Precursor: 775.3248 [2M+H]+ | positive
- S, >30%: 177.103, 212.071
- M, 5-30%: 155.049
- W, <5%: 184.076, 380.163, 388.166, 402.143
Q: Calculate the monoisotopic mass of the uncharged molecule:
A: 387.1583
Q: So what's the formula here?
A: C23H21N3O3
Q: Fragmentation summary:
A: 388.166 C23H22N3O3+; 212.071 C13H10NO2+; 177.103 C10H13N2O+; 155.049 C11H7O+
Q: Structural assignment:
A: c12ccccc1cc(C(=O)NCC(=O)Nc1cccc(N3CCCC3=O)c1)cc2
Q: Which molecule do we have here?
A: 2-[(naphthalen-2-yl)formamido]-N-[3-(2-oxopyrrolidin-1-yl)phenyl]acetamide
Q: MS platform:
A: Bruker timsTOF Pro 2
Q: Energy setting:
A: 40 eV
Q: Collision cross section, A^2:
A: 276.1
